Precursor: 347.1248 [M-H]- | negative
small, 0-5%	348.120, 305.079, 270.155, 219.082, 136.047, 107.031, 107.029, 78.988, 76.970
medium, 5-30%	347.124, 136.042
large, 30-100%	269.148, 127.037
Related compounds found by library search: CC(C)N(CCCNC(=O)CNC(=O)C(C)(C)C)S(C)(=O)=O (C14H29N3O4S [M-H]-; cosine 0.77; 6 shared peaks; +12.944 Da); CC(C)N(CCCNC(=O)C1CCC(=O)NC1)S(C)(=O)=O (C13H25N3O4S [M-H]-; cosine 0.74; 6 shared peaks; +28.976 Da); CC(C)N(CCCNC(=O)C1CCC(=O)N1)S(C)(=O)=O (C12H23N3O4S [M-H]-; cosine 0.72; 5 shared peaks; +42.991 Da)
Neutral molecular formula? C15H22F2N2O3S
Write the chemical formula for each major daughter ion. 305.079 C12H15F2N2O3S-; 270.155 C14H20F2N2O-; 269.148 C14H19F2N2O-; 127.037 C7H5F2-; 78.988 CH3O2S-; 76.970 CHO2S-
Which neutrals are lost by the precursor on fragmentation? C3H6 (propene) to 305.079
Which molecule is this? 2,4-difluoro-5-methyl-N-{3-[N-(propan-2-yl)methanesulfonamido]propyl}benzamide
Inferred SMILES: Cc1cc(C(=O)NCCCN(C(C)C)S(C)(=O)=O)c(F)cc1F
Instrument: Bruker timsTOF Pro 2
Collision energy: 20 eV
Collision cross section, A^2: 180.1
